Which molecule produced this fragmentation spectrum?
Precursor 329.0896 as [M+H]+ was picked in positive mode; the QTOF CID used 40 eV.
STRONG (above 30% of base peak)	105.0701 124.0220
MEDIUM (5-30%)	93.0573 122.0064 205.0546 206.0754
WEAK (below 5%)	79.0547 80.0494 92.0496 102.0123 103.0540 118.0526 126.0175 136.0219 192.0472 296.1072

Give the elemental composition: C16H16N4S2. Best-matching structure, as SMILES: c1ccc(CCNc2nnc(SCc3ccccn3)s2)cc1.
